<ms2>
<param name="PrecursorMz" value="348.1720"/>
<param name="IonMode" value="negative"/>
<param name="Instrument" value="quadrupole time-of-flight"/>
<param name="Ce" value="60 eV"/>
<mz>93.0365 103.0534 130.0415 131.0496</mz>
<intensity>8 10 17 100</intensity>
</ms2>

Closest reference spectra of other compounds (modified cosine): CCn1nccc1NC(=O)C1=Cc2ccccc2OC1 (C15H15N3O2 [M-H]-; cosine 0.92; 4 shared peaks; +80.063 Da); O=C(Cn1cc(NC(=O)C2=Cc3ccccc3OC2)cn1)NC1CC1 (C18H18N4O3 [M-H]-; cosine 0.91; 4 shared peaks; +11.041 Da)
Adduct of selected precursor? [M-H]-
Formula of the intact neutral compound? C21H23N3O2
Annotate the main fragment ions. 131.0496 C9H7O-; 130.0415 C7H4N3-; 103.0534 C8H7-; 93.0365 C6H5O-
Degree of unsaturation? 12
Functional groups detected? amide, benzene ring, pyridine, piperidine
Elucidated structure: O=C(NCc1ccc(N2CCCCC2)nc1)C1=Cc2ccccc2OC1
What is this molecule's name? N-{[6-(piperidin-1-yl)pyridin-3-yl]methyl}-2H-chromene-3-carboxamide
